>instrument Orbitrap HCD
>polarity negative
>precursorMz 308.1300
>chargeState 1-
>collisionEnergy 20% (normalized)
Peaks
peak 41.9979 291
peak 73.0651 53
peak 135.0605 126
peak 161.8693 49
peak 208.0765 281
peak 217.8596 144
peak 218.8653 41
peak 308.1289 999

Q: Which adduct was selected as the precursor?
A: [M-H]-
Q: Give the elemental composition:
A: C16H20FNO4
Q: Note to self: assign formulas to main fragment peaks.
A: 41.9979 CNO-
Q: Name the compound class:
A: Organoheterocyclic compounds > Pyrrolidines > Phenylpyrrolidines
Q: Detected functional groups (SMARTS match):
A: carboxylic acid; carbamate; benzene ring; pyrrolidine; aryl fluoride
Q: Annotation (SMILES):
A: CC(C)(C)OC(=O)N1CC(C(=O)O)C(c2cccc(F)c2)C1
